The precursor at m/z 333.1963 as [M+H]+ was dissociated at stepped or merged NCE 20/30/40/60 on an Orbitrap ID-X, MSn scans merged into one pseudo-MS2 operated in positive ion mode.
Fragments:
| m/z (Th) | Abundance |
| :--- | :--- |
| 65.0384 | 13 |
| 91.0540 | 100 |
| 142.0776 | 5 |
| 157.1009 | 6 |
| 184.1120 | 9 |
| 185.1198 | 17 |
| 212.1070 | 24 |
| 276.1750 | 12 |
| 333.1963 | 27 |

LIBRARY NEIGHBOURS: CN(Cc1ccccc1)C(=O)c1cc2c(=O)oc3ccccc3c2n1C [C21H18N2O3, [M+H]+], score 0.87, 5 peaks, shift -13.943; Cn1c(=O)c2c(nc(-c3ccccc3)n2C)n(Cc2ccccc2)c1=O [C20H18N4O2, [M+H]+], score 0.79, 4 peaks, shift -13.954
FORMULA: C22H24N2O
FRAGMENTS: 212.1070 C14H14NO+; 185.1198 C13H15N+; 184.1120 C13H14N+; 91.0540 C7H7+; 65.0384 C5H5+
GROUPS: amide, benzene ring
SMILES: Cc1[nH]c(-c2ccc(C)c(C)c2)cc1C(=O)N(C)Cc1ccccc1
